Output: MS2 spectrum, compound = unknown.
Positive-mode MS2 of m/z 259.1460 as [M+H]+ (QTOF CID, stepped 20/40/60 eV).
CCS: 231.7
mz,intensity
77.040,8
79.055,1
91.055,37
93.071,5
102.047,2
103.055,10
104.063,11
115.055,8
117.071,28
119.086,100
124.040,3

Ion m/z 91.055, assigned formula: C7H7+
Molecular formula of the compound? C15H18N2O2
Name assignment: N-[(2-ethylphenyl)methyl]-2,5-dimethyl-1,3-oxazole-4-carboxamide
Deduced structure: CCc1ccccc1CNC(=O)c1nc(C)oc1C
